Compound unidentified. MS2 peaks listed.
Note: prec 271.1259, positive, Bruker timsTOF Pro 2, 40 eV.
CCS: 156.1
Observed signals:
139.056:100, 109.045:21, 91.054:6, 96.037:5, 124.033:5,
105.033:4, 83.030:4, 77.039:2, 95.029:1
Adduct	[M+H]+
Neutral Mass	270.1180
Precursor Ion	C13H17F2N2O2+
Fragments	139.056 C8H8FO+, 109.045 C7H6F+, 105.033 C7H5O+, 96.037 C6H5F+, 91.054 C7H7+
Diagnostic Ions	109.045 = fluorobenzyl, 91.054 = benzyl/tropylium, 77.039 = phenyl
Formula	C13H16F2N2O2
Rdbe	6
Groups	amide; methoxy; tertiary amine; benzene ring; pyrrolidine; aryl fluoride
Smiles	COc1cccc(CN2CC(F)CC2C(N)=O)c1F
